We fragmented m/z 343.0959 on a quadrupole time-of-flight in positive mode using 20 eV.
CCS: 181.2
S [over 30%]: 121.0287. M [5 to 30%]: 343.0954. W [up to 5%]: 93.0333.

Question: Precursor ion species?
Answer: [M+H]+
Question: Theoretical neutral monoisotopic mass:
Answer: 342.0884
Question: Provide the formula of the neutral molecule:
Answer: C17H15ClN4O2
Question: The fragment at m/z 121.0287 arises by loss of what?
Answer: C10H11ClN4
Question: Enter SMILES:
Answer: N#Cc1nc(N2CCN(C(=O)c3cccc(O)c3)CC2)ccc1Cl
